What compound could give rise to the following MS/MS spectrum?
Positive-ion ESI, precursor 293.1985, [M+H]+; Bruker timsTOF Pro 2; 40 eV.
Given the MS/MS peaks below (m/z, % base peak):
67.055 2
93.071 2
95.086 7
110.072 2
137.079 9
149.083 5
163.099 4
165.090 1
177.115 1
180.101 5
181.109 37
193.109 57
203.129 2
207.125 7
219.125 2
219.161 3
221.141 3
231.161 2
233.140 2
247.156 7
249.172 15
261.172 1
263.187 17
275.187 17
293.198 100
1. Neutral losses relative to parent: H2O (water) to 275.187, CH2O (formaldehyde) to 263.187
2. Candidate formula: C15H24N4O2
3. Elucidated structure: CC1C(CO)CCCN1c1cc(N2CCOCC2)ncn1
